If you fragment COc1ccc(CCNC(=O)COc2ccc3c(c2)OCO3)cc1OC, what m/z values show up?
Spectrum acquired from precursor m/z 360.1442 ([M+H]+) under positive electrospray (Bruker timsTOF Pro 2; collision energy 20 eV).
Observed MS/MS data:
m/z (Th)            relative abundance
138.0318            3
150.0681            3
151.0396            8
164.0840            4
165.0918            100
182.1181            5
194.1181            9
360.1444            23
